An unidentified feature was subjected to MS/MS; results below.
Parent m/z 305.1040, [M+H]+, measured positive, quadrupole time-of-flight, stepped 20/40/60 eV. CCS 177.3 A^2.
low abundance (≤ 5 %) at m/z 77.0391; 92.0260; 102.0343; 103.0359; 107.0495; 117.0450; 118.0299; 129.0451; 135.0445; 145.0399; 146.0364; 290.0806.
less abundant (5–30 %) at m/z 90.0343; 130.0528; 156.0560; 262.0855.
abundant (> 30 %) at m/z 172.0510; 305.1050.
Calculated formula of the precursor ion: C17H13N4O2+. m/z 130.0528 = C8H6N2+. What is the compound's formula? C17H12N4O2. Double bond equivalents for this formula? 14. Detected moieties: methoxy, benzene ring. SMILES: COc1cccc(-c2nc(-c3ccc4nccnc4c3)no2)c1. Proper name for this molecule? 6-[5-(3-methoxyphenyl)-1,2,4-oxadiazol-3-yl]quinoxaline.
